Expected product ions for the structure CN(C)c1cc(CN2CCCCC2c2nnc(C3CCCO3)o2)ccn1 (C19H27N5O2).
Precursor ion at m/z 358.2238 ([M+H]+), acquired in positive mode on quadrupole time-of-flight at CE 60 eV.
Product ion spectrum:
Intense at m/z 106.066 [C7H8N+],120.069 [C7H8N2+],135.092 [C8H11N2+],136.099 [C8H12N2+],218.166 [C13H20N3+].
Moderate at m/z 77.039 [C6H5+],79.055 [C6H7+],80.050 [C5H6N+],92.050 [C6H6N+],93.058 [C6H7N+],94.066 [C6H8N+],104.050 [C7H6N+],108.076,119.062 [C7H7N2+],122.084 [C7H10N2+],123.092 [C7H11N2+],149.108 [C9H13N2+],150.104 [C8H12N3+],173.108 [C11H13N2+],175.122 [C11H15N2+].
Collision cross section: 180.4
